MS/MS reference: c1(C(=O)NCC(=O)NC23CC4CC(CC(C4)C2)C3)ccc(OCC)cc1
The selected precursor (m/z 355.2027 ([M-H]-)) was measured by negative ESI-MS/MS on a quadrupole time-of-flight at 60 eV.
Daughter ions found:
+++ >30%:
148.040 / 120.022 / 92.027
++ 5-30%:
175.027
+ <5%:
150.128 / 147.033 / 131.037 / 121.065 / 121.031 / 118.029
CCS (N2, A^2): 200.1
